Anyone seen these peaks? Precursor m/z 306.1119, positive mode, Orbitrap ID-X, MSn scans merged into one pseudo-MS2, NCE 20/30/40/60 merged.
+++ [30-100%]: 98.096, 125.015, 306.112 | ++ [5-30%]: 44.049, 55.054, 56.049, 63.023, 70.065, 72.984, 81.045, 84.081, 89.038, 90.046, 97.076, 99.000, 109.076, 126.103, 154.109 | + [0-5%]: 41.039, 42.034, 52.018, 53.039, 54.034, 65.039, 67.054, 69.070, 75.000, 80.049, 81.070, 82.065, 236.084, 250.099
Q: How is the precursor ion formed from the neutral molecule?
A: [M+H]+
Q: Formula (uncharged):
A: C14H16ClN5O
Q: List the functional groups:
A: amide; benzene ring; piperidine; aryl chloride
Q: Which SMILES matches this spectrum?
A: C1(c2nn[nH]n2)CCCN(C(=O)Cc2cccc(Cl)c2)C1
